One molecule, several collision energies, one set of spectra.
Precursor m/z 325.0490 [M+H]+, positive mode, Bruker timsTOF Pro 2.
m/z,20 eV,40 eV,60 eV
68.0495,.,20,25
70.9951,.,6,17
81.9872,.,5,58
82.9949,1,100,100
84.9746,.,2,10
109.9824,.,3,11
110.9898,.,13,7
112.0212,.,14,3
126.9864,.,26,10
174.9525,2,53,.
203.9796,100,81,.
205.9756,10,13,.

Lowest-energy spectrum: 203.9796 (C6H6NO3S2+) on top. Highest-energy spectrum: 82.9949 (C4H3S+) on top.
What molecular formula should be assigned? C11H14F2N2O3S2
SMILES: CNS(=O)(=O)c1csc(C(=O)N(CC(F)F)C2CC2)c1
